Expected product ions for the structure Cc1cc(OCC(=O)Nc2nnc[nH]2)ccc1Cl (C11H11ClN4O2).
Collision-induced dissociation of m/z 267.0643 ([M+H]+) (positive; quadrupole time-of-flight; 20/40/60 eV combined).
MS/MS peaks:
[84.044:92],[85.052:40] <C2H5N4+>,[89.039:21] <C7H5+>,[91.055:22] <C7H7+>,[97.051:100] <C3H5N4+>,[125.016:73] <C7H6Cl+>,[125.046:73] <C4H5N4O+>,[126.054:41],[127.031:17] <C7H8Cl+>,[155.026:97] <C8H8ClO+>,[249.054:34] <C11H10ClN4O+>,[267.065:55] <C11H12ClN4O2+>
Collision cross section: 168.7
